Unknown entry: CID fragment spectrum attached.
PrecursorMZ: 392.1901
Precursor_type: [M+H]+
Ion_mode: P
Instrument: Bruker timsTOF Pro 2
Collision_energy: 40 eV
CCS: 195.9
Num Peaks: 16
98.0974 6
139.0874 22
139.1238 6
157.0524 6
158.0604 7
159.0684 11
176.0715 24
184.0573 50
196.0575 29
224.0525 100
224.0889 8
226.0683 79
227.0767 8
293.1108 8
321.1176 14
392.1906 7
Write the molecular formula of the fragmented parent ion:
C19H24F2N5O2+
Annotated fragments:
321.1176 C15H15F2N4O2+, 139.1238 C8H15N2+, 98.0974 C6H12N+
What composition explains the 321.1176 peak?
C15H15F2N4O2+
Empirical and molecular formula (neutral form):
C19H23F2N5O2
Which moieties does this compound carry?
amide, tertiary amine, benzene ring
SMILES:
Cc1c(C(=O)N2CCCN(C3CC3)CC2)nnn1-c1ccc(OC(F)F)cc1
Identify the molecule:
1-cyclopropyl-4-{1-[4-(difluoromethoxy)phenyl]-5-methyl-1H-1,2,3-triazole-4-carbonyl}-1,4-diazepane
